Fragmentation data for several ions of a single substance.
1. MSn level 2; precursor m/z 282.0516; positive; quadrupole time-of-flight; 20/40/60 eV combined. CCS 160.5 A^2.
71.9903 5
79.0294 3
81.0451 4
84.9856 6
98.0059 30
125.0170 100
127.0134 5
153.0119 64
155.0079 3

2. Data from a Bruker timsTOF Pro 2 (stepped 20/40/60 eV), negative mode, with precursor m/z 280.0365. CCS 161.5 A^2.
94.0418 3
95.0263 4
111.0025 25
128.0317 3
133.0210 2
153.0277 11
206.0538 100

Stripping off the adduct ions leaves 281.0443 from 282.0516 as [M+H]+, 281.0438 from 280.0365 as [M-H]-.
Formula	C12H9F2N3OS
Fragments	from the [M-H]- precursor, 111.0025 C4H3N2S-
Smiles	O=C(CSc1ncccn1)Nc1ccc(F)c(F)c1
Name	N-(3,4-difluorophenyl)-2-(pyrimidin-2-ylsulfanyl)acetamide
